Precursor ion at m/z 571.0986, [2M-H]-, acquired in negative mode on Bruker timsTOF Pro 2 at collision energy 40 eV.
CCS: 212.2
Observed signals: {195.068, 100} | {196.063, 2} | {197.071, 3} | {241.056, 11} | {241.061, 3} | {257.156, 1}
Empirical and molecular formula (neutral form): C13H10N4O2S. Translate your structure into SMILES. O=C(O)CSc1ccc2nnc(-c3ccccc3)n2n1.
